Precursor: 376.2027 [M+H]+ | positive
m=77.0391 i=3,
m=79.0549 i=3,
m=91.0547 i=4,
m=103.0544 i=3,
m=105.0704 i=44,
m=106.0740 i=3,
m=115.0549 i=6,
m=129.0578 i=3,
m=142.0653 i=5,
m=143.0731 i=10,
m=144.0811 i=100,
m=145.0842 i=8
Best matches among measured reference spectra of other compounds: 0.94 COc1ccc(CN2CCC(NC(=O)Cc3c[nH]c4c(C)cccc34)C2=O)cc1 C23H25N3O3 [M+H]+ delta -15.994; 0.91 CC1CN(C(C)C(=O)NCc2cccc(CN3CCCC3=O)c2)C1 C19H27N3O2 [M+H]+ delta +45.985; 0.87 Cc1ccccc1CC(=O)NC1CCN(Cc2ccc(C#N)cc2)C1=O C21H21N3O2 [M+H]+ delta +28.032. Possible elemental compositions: C16H30F4NO2P (+1.1 ppm), C23H25N3O2 (+2.0 ppm), C14H28F3N3O5 (-7.1 ppm), C15H32F2NO5P (-8.5 ppm); 59 CHNOPSFCl formulas within 10 ppm. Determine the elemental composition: C23H25N3O2. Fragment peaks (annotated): 144.0811 C10H10N+; 143.0731 C10H9N+; 142.0653 C10H8N+; 115.0549 C9H7+; 105.0704 C8H9+. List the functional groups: amide; lactam; benzene ring; indole. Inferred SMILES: Cc1ccc(CN2CCC(NC(=O)Cc3c[nH]c4c(C)cccc34)C2=O)cc1. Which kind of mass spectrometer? Bruker timsTOF Pro 2. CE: 60 eV. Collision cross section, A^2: 196.2.
